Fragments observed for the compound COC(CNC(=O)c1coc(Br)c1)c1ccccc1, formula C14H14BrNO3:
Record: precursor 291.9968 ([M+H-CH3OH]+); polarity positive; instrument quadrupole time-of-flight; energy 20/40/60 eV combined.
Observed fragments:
116.9338(29)(C3H2Br+) 144.9289(16)(C4H2BrO+) 172.9237(100)(C5H2BrO2+) 291.9976(6)(C13H11BrNO2+)
Ion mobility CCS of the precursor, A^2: 166.7
